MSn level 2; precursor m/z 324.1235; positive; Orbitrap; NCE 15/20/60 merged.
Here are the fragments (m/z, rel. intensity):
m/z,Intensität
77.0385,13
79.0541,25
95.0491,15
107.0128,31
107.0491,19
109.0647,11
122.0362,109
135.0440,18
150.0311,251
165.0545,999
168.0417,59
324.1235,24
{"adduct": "[M+H]+", "neutral_mass": "323.1158", "precursor_ion": "C19H18NO4+", "formula": "C19H17NO4", "name": "GNF-Pf-1456", "smiles": "COc1cccc(OC)c1C(=O)Oc1cccc2ccc(C)nc12"}
